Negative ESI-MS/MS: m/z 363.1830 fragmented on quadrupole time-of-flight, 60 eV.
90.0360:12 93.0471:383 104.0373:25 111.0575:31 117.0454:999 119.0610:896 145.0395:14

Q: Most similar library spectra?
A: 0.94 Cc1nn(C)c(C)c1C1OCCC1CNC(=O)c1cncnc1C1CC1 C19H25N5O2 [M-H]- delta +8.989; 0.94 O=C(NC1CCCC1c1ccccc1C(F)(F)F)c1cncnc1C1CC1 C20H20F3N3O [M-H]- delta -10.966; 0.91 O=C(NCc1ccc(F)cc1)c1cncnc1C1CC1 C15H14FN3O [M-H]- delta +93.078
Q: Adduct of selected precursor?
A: [M-H]-
Q: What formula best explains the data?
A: C21H24N4O2
Q: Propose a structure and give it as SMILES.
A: O=C(NC1CCN(C(=O)CCc2ccccc2)C1)c1cncnc1C1CC1
